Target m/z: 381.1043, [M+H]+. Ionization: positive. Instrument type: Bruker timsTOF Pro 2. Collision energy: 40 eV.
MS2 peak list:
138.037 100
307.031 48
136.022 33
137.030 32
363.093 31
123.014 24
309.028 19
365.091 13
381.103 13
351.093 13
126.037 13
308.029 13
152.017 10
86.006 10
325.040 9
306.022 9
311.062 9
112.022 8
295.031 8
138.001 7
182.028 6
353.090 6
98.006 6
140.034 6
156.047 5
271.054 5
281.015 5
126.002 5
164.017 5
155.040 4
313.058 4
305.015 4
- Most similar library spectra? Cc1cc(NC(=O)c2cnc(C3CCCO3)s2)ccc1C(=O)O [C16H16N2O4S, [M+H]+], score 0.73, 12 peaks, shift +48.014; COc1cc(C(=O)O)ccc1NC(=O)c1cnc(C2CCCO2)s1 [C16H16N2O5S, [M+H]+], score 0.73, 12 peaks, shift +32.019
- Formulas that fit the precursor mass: C18H21ClN2O3S (+2.3 ppm), C14H11F3N8O2 (+3.5 ppm), C14H27Cl2FO4S (-5.5 ppm), C14H19F2N2O6P (+5.6 ppm), C17H18F2N4S2 (+7.7 ppm); 167 CHNOPSFCl formulas within 10 ppm
- Composition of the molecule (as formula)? C18H21ClN2O3S
- Formula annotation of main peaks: 363.093 C18H20ClN2O2S+; 307.031 C14H12ClN2O2S+; 138.037 C7H8NS+; 137.030 C7H7NS+; 136.022 C7H6NS+
- Molecular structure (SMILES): CC(C)COc1ccc(NC(=O)c2cnc(C3CCCO3)s2)cc1Cl
